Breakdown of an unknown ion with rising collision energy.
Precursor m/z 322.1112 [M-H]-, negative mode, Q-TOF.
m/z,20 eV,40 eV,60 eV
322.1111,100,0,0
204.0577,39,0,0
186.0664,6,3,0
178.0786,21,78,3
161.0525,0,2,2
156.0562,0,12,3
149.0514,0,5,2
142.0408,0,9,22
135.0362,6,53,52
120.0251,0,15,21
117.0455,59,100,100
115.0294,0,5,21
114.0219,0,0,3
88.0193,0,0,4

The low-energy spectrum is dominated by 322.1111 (C17H13FN5O-), the high-energy spectrum by 117.0455 (C7H5N2-).
- Interpreted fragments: 204.0577 C10H7FN3O-, 178.0786 C9H9FN3-, 156.0562 C9H6N3-, 142.0408 C8H4N3-, 135.0362 C7H4FN2-, 120.0251 C7H3FN-, 117.0455 C7H5N2-, 115.0294 C7H3N2-
- Proposed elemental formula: C17H14FN5O
- Proposed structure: N#Cc1c(F)cccc1NCCNC(=O)c1c[nH]c2ncccc12
- What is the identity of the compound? N-{2-[(2-cyano-3-fluorophenyl)amino]ethyl}-1H-pyrrolo[2,3-b]pyridine-3-carboxamide
